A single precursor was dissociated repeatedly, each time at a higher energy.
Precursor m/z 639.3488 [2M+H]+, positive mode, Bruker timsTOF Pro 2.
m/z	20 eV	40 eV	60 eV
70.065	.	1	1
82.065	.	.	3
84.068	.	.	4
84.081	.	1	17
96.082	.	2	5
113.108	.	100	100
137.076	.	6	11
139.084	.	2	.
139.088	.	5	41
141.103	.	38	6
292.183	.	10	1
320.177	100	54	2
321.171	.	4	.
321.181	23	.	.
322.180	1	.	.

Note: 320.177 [C17H23FN3O2+] is the top peak at low CE, replaced by 113.108 [C6H13N2+] once the energy is high.
Fragments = 320.177 C17H23FN3O2+, 141.103 C7H13N2O+, 137.076 C9H10F+, 113.108 C6H13N2+, 84.081 C5H10N+
Formula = C17H22FN3O2
Smiles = Cc1cc(F)ccc1CCNC(=O)N1CCN(C2CC2)C(=O)C1
